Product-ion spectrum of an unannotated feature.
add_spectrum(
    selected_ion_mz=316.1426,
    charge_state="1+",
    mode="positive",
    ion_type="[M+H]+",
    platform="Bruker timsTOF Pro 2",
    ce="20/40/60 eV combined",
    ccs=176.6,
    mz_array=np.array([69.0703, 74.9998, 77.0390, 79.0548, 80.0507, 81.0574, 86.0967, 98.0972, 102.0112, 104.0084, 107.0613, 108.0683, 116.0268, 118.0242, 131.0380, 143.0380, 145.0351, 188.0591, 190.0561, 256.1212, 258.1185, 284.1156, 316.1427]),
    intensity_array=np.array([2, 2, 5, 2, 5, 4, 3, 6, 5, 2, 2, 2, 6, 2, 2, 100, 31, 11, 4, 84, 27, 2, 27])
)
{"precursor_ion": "C14H23ClN3O3+", "fragments": "256.1212 C12H19ClN3O+; 188.0591 C7H11ClN3O+; 143.0380 C6H8ClN2+; 98.0972 C6H12N+; 80.0507 C5H6N+", "formula": "C14H22ClN3O3", "groups": "ester, amide, methoxy, pyrazole, aryl chloride", "smiles": "CC(C)(C)C(NC(=O)Cn1nc(C)c(Cl)c1C)C(=O)OC"}
